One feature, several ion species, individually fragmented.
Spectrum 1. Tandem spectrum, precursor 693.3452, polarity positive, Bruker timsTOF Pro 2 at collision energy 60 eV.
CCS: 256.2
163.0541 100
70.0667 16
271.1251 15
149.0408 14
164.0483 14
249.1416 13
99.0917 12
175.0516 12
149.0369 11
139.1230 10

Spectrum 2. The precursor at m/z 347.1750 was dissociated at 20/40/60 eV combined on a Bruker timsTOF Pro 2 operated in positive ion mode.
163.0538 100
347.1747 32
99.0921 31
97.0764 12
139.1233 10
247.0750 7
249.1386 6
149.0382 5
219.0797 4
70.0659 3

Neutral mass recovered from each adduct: 346.1690 from 693.3452 as [2M+H]+, 346.1677 from 347.1750 as [M+H]+.
1. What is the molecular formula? C14H26N4O4S
2. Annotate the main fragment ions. from the [2M+H]+ precursor, 164.0483 C4H10N3O2S+, 149.0369 C4H9N2O2S+, 139.1230 C8H15N2+, 99.0917 C5H11N2+, 70.0667 C4H8N+
3. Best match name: 2-cyclopropyl-2-{4-[(4-methylpiperazin-1-yl)sulfonyl]piperazin-1-yl}acetic acid
4. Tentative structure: CN1CCN(S(=O)(=O)N2CCN(C(C(=O)O)C3CC3)CC2)CC1
